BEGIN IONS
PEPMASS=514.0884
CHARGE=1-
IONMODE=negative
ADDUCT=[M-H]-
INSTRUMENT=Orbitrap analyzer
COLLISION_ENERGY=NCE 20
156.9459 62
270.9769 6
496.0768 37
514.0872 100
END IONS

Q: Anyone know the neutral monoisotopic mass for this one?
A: 515.0971
Q: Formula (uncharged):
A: C18H23N5O9P2
Q: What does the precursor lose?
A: H2O (water) to 496.0768
Q: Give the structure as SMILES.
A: O=P(O)(O)CP(=O)(O)OCC1OC(n2cnc3c(NCc4ccccc4)ncnc32)C(O)C1O
